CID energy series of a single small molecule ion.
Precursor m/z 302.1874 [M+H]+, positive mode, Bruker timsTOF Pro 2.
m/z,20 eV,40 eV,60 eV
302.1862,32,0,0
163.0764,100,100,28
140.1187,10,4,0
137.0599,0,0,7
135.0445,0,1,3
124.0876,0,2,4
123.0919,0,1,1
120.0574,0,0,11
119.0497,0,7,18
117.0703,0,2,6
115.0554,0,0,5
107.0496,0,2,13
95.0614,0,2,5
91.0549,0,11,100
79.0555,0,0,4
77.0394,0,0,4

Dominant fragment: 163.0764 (C10H11O2+) at low energy, 91.0549 (C7H7+) at high energy.
formula	C17H23N3O2
smiles	CCn1nc(C)c(NC(C)c2ccc3c(c2)OCCO3)c1C
